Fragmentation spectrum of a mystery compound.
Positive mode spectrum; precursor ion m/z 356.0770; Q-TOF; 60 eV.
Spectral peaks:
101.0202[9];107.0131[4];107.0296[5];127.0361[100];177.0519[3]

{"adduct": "[M+H]+", "formula": "C16H15F2NO4S", "smiles": "CN(Cc1ccc(F)c(F)c1)S(=O)(=O)c1ccc2c(c1)OCCO2"}
